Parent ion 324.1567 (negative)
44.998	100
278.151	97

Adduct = [M+HCOO]-
Candidate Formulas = C14H21N3O3 (+0.7 ppm), C12H23F2N3S (+1.5 ppm), C11H22FN3O4 (-3.4 ppm); 5 CHNOPSFCl formulas within 5 ppm
Formula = C14H21N3O3
Fragments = 278.151 C14H20N3O3-
Neutral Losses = CH2O2 (formic acid from the adduct) to 278.151
Smiles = CN(C)c1ccc(C(=O)NCC2(O)CCOCC2)cn1
Instrument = Orbitrap ID-X
Collision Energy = 15% (normalized)
